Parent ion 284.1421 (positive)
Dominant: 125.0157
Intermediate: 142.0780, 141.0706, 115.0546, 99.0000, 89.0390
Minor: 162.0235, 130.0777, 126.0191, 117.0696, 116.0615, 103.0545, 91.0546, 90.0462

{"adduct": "[M+H]+", "formula": "C15H22ClNO2", "precursor_ion": "C15H23ClNO2+", "rdbe": "5", "smiles": "CC(CC(=O)NC(C)(C)CO)Cc1ccc(Cl)cc1", "instrument": "Bruker timsTOF Pro 2", "collision_energy": "60 eV"}
